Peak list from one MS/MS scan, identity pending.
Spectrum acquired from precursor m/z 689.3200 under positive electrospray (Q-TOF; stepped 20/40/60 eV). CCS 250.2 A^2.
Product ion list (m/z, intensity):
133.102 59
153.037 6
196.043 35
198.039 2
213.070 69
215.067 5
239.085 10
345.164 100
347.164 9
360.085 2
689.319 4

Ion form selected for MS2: [2M+H]+
Assign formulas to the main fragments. 239.085 C11H15N2O2S+; 196.043 C9H10NO2S+; 153.037 C8H9OS+; 133.102 C10H13+
Molecular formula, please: C19H24N2O2S
Connectivity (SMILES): Cc1cccc(C(C)NC(=O)NCc2ccc(S(C)=O)cc2)c1C
Compound: 1-[1-(2,3-dimethylphenyl)ethyl]-3-[(4-methanesulfinylphenyl)methyl]urea
